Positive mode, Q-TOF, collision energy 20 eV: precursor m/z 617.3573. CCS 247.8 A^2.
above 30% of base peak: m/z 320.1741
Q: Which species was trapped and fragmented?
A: [2M+Na]+
Q: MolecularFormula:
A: C18H23N3O
Q: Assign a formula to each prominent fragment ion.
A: 320.1741 C18H23N3NaO+
Q: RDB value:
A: 9
